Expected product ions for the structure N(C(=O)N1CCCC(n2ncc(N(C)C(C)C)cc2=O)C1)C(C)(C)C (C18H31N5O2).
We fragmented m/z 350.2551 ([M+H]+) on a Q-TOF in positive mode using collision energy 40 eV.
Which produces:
168.114 100 C8H14N3O+
84.081 98 C5H10N+
277.166 34 C14H21N4O2+
251.187 16 C13H23N4O+
126.067 7 C5H8N3O+
235.120 6 C11H15N4O2+
Collision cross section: 192.2
